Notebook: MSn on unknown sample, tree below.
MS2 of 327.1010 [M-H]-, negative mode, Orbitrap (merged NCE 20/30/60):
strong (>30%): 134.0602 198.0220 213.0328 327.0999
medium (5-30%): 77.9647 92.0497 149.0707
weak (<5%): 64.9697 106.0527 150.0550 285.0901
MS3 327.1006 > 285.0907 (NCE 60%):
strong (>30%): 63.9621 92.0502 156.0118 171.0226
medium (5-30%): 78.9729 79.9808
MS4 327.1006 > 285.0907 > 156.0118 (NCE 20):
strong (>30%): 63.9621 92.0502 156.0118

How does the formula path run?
C14H19N2O5S- -(C2H2O)-> C12H17N2O4S- -(C6H11NO2)-> C6H6NO2S-
- Proposed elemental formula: C14H20N2O5S
- Which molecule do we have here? (S)-2-(4-acetamidophenylsulfonamido)-4-methylpentanoic acid
- Suggested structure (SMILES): CC(=O)Nc1ccc(S(=O)(=O)NC(CC(C)C)C(=O)O)cc1
